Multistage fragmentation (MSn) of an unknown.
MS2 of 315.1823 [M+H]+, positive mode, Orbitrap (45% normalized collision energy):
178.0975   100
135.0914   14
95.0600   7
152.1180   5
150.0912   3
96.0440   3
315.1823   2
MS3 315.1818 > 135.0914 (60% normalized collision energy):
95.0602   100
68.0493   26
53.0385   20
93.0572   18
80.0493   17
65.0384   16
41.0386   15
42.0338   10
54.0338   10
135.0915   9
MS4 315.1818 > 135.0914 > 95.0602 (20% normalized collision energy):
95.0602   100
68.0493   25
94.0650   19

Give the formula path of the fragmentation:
C17H23N4O2+ -(C9H12N2O2)-> C8H11N2+ -(C3H4)-> C5H7N2+
formula	C17H22N4O2
name	N-(4-ethoxyphenyl)-3-[(4-methyl-1H-pyrazol-1-yl)methyl]azetidine-1-carboxamide
smiles	c1nn(CC2CN(C(=O)Nc3ccc(OCC)cc3)C2)cc1C
